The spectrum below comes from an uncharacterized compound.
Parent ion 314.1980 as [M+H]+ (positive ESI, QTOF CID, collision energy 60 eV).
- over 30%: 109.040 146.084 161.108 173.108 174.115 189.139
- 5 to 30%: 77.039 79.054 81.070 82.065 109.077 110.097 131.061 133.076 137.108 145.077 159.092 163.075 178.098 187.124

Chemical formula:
C17H23N5O
Putative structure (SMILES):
C1CCCc2nc(C3CCCN3c3nccc(OC)n3)n(C)c21
Identify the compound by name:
2-[1-(4-methoxypyrimidin-2-yl)pyrrolidin-2-yl]-1-methyl-4,5,6,7-tetrahydro-1H-1,3-benzodiazole
